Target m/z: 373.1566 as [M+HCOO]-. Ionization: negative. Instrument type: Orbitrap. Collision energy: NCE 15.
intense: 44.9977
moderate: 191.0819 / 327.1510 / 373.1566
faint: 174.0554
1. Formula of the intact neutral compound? C19H21FN2O2
2. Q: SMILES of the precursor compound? CC(Cc1ccccc1F)NC(=O)NC1Cc2ccccc2C1O
